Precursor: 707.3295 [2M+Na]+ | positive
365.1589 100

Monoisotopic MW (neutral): 342.1692. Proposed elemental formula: C18H22N4O3. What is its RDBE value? 10. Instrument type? Bruker timsTOF Pro 2. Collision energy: stepped 20/40/60 eV. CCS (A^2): 261.0.
